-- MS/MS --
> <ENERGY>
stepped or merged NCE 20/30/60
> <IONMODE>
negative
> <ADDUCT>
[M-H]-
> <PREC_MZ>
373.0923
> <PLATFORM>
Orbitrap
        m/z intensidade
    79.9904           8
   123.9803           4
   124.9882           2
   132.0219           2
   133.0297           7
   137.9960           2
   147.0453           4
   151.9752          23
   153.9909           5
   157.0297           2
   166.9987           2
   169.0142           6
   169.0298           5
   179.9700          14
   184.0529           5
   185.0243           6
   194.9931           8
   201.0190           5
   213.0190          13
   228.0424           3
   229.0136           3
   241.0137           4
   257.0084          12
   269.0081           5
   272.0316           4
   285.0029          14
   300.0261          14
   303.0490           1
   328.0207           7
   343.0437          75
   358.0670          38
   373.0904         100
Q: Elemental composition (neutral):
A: C19H18O8
Q: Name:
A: Skullcapflavone II
Q: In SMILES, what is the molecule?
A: Oc1c(OC)c(OC)c(OC)c2oc(-c3c(O)cccc3OC)cc(=O)c12
Q: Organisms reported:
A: Scutellaria baicalensis, Scutellaria guatemalensis, Scutellaria alpina
